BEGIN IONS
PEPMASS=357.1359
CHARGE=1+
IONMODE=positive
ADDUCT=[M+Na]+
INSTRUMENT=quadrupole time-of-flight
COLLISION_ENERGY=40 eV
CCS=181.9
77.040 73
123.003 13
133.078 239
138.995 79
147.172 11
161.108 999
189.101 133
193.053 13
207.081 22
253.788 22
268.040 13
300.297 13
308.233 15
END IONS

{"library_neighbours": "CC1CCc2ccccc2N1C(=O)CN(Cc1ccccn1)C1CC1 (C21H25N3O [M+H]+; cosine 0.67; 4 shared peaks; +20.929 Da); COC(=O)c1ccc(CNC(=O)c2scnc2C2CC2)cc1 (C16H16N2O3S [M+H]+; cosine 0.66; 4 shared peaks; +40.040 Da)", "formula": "C16H22N4O2S", "precursor_ion": "C16H22N4NaO2S+", "diagnostic_ions": "77.040 = phenyl", "smiles": "CCN1CCN(S(=O)(=O)c2c(C)nn(C)c2C)c2ccccc21"}
